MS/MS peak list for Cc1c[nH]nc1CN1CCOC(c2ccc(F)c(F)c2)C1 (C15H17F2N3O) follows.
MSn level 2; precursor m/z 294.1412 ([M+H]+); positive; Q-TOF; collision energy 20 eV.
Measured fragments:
294.1428, 100.0
233.0892, 20.0
221.0889, 2.1
201.0853, 2.1
200.0887, 73.2
138.1036, 9.4
95.0608, 81.3
